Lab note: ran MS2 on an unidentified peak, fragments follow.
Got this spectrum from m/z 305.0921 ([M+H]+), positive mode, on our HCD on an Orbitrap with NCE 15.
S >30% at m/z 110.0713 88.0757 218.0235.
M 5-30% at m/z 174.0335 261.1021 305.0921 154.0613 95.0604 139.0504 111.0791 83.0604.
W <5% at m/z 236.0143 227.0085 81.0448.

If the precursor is [M+H]+, then M = 305.0921 - 1.0073 = 304.0848 Da.
Mass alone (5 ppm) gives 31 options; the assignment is C10H16N4O5S, error +2.2 ppm, RDBE 5.
Explained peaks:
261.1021 C9H17N4O3S+, loss of carbon dioxide (CO2)
218.0235 C6H8N3O4S+, loss of morpholine (C4H9NO)
174.0335 C5H8N3O2S+, loss of C5H9NO3
154.0613 C6H8N3O2+, loss of C4H9NO3S
139.0504 C6H7N2O2+, loss of C4H10N2O3S
111.0791 C5H9N3+, loss of C5H8NO5S
110.0713 C5H8N3+, loss of C5H9NO5S
95.0604 C5H7N2+, loss of C5H10N2O5S
88.0757 C4H10NO+, loss of C6H7N3O4S
Matched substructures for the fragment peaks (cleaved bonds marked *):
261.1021 *C(NS(=O)(=O)N1CCOCC1)c1ccnn1C
218.0235 *S(=O)(=O)NC(C(=O)O)c1ccnn1C
174.0335 *C(NS(*)(=O)=O)c1ccnn1C
154.0613 *NC(C(=O)O)c1ccnn1C
This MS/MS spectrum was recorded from S(=O)(=O)(NC(C(=O)O)c1ccnn1C)N1CCOCC1, which has the formula C10H16N4O5S.
